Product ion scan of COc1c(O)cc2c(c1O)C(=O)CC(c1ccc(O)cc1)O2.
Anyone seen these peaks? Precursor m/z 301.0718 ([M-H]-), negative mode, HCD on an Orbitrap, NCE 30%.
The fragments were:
# 30-100%
165.9911, 286.0493
# 5-30%
119.0504, 166.9989, 180.0068, 181.0146, 301.0729
# 0-5%
93.0346, 110.0011, 137.9961, 152.0118, 207.0304, 230.0592, 258.0540
